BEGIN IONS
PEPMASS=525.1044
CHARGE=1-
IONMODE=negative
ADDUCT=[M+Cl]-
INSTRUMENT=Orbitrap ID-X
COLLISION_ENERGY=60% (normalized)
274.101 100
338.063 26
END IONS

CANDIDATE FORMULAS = C22H26N4O5S2 (+1.1 ppm), C26H26F3O2PS (+1.4 ppm), C23H25ClFN4O3P (+2.7 ppm), C13H31ClF3N6O2PS2 (+4.5 ppm), C27H21ClF2N4O (-4.5 ppm); 215 CHNOPSFCl formulas within 5 ppm
FORMULA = C22H26N4O5S2
CLASS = Benzenoids > Benzene and substituted derivatives > Sulfanilides
SMILES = c1(C(=O)N2CCCC2)sc(-c2cc(S(=O)(=O)Nc3ccc(OC)cc3OC)cn2C)nc1C
